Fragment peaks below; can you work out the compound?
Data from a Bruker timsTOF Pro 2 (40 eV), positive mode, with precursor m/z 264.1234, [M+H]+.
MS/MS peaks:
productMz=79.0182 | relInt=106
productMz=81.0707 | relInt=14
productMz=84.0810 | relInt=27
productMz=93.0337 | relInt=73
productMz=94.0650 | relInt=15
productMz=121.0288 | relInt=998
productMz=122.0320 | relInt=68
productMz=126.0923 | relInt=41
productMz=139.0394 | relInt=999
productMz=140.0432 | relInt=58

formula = C14H17NO4
groups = carboxylic acid, amide, furan
name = 5-{[2-(cyclopent-2-en-1-yl)acetamido]methyl}-2-methylfuran-3-carboxylic acid
smiles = o1c(CNC(=O)CC2C=CCC2)cc(C(=O)O)c1C
